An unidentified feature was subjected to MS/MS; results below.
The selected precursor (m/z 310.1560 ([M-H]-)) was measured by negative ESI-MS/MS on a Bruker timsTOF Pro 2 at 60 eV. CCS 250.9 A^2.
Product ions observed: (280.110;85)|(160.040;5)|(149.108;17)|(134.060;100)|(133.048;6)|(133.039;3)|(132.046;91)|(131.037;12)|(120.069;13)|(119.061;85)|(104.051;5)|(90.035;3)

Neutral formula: C18H21N3O2. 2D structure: c1(N(C)CC)cccc(NC(=O)c2cc3c([nH]c2=O)CCC3)c1. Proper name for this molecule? N-{3-[ethyl(methyl)amino]phenyl}-2-oxo-1H,2H,5H,6H,7H-cyclopenta[b]pyridine-3-carboxamide.
